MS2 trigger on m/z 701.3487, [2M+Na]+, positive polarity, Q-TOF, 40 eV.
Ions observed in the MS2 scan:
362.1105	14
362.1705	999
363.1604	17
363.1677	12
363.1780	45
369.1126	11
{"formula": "C17H21N7O", "fragments": "362.1705 C17H21N7NaO+"}
